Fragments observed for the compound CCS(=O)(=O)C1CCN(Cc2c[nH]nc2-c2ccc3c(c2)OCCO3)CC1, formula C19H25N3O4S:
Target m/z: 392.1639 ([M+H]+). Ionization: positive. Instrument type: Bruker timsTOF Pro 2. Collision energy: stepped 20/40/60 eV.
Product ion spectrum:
131.0607 ... 3 C8H7N2+ | 132.0461 ... 3 | 159.0563 ... 8 C9H7N2O+ | 178.0905 ... 3 C7H16NO2S+
187.0526 ... 2 | 188.0716 ... 8 | 198.0563 ... 3 C12H8NO2+ | 215.0832 ... 100
392.1652 ... 3 C19H26N3O4S+
Collision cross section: 190.6
